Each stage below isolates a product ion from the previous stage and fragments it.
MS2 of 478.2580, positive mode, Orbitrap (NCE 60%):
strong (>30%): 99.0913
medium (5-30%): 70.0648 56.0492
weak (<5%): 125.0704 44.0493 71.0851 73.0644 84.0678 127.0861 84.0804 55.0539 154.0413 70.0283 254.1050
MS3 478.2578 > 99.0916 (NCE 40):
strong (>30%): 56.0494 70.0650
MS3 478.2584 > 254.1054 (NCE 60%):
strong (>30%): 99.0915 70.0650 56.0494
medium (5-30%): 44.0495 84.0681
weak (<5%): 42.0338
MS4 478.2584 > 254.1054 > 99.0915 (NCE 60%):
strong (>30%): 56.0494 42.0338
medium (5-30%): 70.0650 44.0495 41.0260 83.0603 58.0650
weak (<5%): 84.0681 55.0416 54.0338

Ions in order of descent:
C24H37ClN5O3+ -(C19H26ClN3O3)-> C5H11N2+
C24H37ClN5O3+ -(C12H20N2O2)-> C12H17ClN3O+ -(C7H6ClNO)-> C5H11N2+
{"adduct": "[M+H]+", "formula": "C24H36ClN5O3", "smiles": "CCC(CC)C(=O)N1CCC(NC(=O)N2CCN(CC(=O)Nc3ccccc3Cl)CC2)CC1"}
